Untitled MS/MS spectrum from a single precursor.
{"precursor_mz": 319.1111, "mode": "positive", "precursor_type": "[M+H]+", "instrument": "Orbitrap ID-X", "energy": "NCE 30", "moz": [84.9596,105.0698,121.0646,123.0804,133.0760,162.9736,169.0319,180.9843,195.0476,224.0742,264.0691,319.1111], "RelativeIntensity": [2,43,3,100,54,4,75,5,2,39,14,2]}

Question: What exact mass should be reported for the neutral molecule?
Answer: 318.1038
Question: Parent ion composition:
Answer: C16H19N2O3S+
Question: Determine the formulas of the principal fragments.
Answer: 169.0319 C8H9O2S+; 133.0760 C8H9N2+; 105.0698 C8H9+
Question: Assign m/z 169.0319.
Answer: C8H9O2S+
Question: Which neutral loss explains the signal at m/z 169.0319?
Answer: C8H10N2O
Question: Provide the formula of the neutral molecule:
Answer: C16H18N2O3S
Question: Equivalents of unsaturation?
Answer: 9
Question: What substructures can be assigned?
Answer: sulfonamide; benzene ring; pyridine
Question: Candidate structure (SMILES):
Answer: Cc1ccc(C)c(S(=O)(=O)N2CC(Oc3ccncc3)C2)c1
